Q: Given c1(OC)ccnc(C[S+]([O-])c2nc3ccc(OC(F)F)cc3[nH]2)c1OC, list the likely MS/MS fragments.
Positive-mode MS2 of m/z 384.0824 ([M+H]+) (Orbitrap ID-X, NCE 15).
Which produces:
91.0541 <86>
92.0575 <36>
138.0549 <202>
153.0782 <456>
168.0655 <28>
170.0813 <26>
200.0375 <999>
384.0822 <23>
